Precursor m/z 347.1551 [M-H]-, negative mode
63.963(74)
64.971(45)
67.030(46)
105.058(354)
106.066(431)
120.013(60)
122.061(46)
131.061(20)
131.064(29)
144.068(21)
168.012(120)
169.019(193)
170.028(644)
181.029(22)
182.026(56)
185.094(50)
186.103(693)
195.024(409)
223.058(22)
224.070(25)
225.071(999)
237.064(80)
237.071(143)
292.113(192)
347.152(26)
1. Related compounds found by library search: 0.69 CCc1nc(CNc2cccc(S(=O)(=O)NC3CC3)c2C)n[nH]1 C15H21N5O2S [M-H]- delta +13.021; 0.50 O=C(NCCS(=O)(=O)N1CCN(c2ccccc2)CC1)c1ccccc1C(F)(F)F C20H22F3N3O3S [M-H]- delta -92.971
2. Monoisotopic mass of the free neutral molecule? 348.1620
3. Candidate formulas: C17H24N4O2S (+1.1 ppm), C14H22F2N4O4 (+4.2 ppm), C13H20N10S (+8.8 ppm); 57 CHNOPSFCl formulas within 10 ppm
4. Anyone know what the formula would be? C17H24N4O2S
5. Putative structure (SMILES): Cc1c(NCc2nccn2C(C)C)cccc1S(=O)(=O)NC1CC1
6. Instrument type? Bruker timsTOF Pro 2
7. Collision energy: 40 eV
8. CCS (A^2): 180.3
